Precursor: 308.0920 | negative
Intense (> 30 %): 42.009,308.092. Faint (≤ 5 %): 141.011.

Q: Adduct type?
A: [M-H]-
Q: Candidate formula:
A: C13H16ClN5O2
Q: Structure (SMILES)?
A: CCCn1nnnc1NC(=O)COc1ccc(Cl)cc1C
Q: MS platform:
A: Orbitrap ID-X
Q: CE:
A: NCE 20
